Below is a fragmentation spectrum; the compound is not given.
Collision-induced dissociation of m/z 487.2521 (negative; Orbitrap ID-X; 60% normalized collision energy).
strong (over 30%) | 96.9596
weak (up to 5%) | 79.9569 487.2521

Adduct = [M-H]-
Precursor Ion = C25H40FO6S-
Formula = C25H41FO6S
Rdbe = 5
Smiles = CC(CCC(=O)CF)C1CCC2C3C(O)CC4CC(OS(=O)(=O)O)CCC4(C)C3CCC12C
